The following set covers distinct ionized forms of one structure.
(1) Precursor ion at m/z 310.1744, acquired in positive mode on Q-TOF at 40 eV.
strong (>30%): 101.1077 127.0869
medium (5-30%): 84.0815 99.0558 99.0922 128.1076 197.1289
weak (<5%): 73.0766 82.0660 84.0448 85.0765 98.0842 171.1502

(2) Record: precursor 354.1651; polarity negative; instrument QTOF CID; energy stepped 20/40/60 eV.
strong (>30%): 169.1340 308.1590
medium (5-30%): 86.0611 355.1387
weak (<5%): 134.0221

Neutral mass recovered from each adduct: 309.1671 from 310.1744 as [M+H]+; 309.1669 from 354.1651 as [M+HCOO]-.
Question: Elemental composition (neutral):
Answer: C13H22F3N3O2
Question: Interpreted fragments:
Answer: from the [M+HCOO]- precursor, 308.1590 C13H21F3N3O2-, 169.1340 C9H17N2O-, 86.0611 C4H8NO-
Question: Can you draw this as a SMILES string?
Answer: CC(C)C(=O)N1CCCN(C(=O)NC(C)C(F)(F)F)CC1
Question: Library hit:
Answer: 4-(2-methylpropanoyl)-N-(1,1,1-trifluoropropan-2-yl)-1,4-diazepane-1-carboxamide
